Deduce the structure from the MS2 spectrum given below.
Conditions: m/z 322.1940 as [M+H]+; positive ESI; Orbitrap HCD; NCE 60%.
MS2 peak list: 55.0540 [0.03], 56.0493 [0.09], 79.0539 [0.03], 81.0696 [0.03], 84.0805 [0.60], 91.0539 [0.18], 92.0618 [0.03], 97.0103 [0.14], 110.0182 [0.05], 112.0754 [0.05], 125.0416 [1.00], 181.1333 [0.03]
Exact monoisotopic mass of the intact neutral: 321.1875. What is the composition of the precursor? C17H28N3OS+. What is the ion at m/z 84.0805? C5H10N+. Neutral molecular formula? C17H27N3OS. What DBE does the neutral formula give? 6. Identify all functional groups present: tertiary amine, urea, piperidine, pyrrolidine, thiophene. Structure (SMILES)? CCc1ccc(CNC(=O)N2CCCC(N3CCCC3)C2)s1.
